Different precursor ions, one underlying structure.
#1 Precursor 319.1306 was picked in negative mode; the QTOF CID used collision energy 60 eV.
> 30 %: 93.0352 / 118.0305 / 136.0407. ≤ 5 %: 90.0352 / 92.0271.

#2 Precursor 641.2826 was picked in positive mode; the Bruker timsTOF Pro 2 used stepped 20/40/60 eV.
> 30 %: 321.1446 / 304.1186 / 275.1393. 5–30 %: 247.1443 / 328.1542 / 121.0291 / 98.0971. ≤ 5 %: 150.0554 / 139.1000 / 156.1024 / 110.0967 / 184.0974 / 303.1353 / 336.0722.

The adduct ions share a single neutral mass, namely 320.1379 from 319.1306 as [M-H]-; 320.1377 from 641.2826 as [2M+H]+.
- Neutral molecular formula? C16H20N2O5
- Annotated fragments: from the [2M+H]+ precursor, 321.1446 C16H21N2O5+, 304.1186 C16H18NO5+, 275.1393 C15H19N2O3+, 247.1443 C14H19N2O2+, 121.0291 C7H5O2+
- Proposed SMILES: CC1CCCN(C(=O)COc2ccc(C(N)=O)cc2)C1C(=O)O
- Molecule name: 1-[2-(4-carbamoylphenoxy)acetyl]-3-methylpiperidine-2-carboxylic acid
